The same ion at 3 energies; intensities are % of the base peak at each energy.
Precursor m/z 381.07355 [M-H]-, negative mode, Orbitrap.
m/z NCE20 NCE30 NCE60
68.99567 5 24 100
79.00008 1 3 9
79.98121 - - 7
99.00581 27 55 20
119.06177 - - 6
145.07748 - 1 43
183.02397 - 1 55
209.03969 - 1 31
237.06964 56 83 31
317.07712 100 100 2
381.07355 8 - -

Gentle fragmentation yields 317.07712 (C13H15F2N2O3S-) as the main ion, while stronger fragmentation makes 68.99567 (CF3-) the main ion.
- Peak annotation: 317.07712 C13H15F2N2O3S-, 99.00581 C2H2F3O-, 68.99567 CF3-
- Predicted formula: C14H17F3N2O5S
- SMILES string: NS(=O)(=O)c1ccc(N2CCCC(OCC(F)(F)F)C2)c(C(=O)O)c1
- Molecule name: 5-sulfamoyl-2-[3-(2,2,2-trifluoroethoxy)piperidin-1-yl]benzoic acid
